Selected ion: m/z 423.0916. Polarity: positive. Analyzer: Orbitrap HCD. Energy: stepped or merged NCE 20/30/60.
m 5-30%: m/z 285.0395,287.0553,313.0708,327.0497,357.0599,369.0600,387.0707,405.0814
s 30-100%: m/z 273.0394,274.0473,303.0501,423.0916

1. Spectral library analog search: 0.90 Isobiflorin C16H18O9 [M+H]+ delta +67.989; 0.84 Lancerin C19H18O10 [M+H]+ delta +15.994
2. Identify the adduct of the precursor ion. [M+H]+
3. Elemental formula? C19H18O11
4. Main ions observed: 405.0814 C19H17O10+, 387.0707 C19H15O9+, 357.0599 C18H13O8+, 327.0497 C17H11O7+, 303.0501 C15H11O7+, 287.0553 C15H11O6+, 274.0473 C14H10O6+, 273.0394 C14H9O6+
5. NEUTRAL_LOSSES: H2O (water) to 405.0814, H4O2 (two waters) to 387.0707
6. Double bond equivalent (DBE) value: 11
7. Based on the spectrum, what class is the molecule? 1-benzopyrans
8. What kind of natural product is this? Shikimates and Phenylpropanoids; Xanthones; Plant xanthones
9. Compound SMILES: O=c1c2cc(O)c(O)cc2oc2c(C3OC(CO)C(O)C(O)C3O)c(O)cc(O)c12
10. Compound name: Isomangiferin
